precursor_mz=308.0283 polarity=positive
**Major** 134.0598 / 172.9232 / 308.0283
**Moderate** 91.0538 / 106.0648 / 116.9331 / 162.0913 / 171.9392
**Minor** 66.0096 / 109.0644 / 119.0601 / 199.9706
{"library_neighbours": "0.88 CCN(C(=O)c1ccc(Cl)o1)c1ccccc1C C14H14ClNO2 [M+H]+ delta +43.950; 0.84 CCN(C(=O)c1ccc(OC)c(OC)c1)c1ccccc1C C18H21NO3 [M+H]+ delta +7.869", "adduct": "[M+H]+", "formula": "C14H14BrNO2", "groups": "amide, benzene ring, furan, aryl bromide", "smiles": "CCN(C(=O)c1ccc(Br)o1)c1cccc(C)c1", "name": "5-bromo-N-ethyl-N-(3-methylphenyl)-2-furamide", "instrument": "Orbitrap ID-X", "collision_energy": "NCE 20/45/60 merged"}
